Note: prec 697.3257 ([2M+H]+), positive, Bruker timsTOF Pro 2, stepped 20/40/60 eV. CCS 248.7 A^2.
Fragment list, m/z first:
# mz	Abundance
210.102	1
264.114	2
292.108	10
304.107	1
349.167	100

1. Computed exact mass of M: 348.1586
2. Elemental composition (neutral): C20H20N4O2
3. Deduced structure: CCN1CC(C(=O)Nc2cccc(-c3nc4ccccc4[nH]3)c2)CC1=O
